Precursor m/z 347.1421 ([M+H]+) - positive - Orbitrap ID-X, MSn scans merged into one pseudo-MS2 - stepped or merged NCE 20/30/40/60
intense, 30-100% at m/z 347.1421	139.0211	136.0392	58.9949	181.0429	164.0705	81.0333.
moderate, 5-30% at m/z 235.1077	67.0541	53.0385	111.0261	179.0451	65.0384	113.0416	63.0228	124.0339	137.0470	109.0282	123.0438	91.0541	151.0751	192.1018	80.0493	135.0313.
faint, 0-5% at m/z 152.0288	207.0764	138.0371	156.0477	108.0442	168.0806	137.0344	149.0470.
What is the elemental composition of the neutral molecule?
C18H22N2O3S
Translate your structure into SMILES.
CCOc1cc(OCC)ccc1C=NNC(=O)c1csc(C)c1C
